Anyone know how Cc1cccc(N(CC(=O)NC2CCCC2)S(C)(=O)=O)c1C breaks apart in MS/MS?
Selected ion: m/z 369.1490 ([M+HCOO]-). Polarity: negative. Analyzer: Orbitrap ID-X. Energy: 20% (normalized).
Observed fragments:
[44.998,100.0] [78.985,7.5]
[245.165,3.5] [323.143,8.5]
